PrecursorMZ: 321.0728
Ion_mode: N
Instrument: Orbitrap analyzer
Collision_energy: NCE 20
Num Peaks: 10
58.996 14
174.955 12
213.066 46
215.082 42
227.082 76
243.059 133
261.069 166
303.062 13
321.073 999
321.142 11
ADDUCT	[M-H]-
FORMULA	C15H18N2O2S2
SMILES	O=C(NCC1(O)CSCCSC1)c1cc2ccccc2[nH]1
NAME	N-[(6-hydroxy-1,4-dithiepan-6-yl)methyl]-1H-indole-2-carboxamide
